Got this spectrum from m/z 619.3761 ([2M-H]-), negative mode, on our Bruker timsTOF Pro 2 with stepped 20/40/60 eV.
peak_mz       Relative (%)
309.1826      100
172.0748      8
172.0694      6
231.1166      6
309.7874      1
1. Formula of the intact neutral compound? C17H22N6
2. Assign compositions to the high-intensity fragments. 309.1826 C17H21N6-; 172.0748 C9H8N4-
3. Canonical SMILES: Cc1nc(-c2cccc(NCc3cn(C)nc3C(C)C)c2)n[nH]1
